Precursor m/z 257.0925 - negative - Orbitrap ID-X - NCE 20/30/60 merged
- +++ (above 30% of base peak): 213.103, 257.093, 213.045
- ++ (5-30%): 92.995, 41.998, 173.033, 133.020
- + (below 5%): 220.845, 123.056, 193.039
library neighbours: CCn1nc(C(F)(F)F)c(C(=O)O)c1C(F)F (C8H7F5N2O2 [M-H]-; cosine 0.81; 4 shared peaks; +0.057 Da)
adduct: [M-H]-
formula: C14H14N2O3
fragments: 213.103 C13H13N2O-, 123.056 C6H7N2O-, 41.998 CNO-
diagnostic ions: 41.998 = cyanate
smiles: Cc1cc(NC(=O)c2cccn2C)ccc1C(=O)O
